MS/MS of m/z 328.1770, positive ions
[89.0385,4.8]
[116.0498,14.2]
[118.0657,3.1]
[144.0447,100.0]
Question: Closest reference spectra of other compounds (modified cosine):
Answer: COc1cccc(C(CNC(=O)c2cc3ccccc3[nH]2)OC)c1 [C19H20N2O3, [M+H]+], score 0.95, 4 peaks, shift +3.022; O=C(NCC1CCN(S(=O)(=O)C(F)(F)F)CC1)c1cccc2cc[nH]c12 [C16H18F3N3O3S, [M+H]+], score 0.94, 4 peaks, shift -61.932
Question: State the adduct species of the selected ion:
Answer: [M+H]+
Question: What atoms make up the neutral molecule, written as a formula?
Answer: C17H21N5O2
Question: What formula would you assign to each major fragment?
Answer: 144.0447 C9H6NO+; 118.0657 C8H8N+; 116.0498 C8H6N+
Question: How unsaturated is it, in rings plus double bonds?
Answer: 10
Question: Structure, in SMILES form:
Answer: CN(C)Cc1nc(C(C)(C)NC(=O)c2cc3ccccc3[nH]2)no1
Question: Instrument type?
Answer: Bruker timsTOF Pro 2
Question: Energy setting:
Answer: 40 eV
Question: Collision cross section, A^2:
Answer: 183.1
